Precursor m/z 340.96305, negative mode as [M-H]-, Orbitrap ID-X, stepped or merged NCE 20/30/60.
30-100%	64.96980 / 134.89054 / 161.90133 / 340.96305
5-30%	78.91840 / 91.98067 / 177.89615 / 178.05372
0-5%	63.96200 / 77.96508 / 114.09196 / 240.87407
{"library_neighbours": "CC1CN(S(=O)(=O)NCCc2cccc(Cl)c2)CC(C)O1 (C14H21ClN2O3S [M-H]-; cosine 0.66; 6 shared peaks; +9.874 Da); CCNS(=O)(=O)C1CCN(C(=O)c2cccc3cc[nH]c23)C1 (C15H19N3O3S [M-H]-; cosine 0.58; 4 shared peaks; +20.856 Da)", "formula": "C9H15BrN2O3S2", "precursor_ion": "C9H14BrN2O3S2-", "diagnostic_ions": "78.91840 = bromide", "rdbe": "3", "smiles": "CC(C)CC(O)CNS(=O)(=O)c1sncc1Br"}
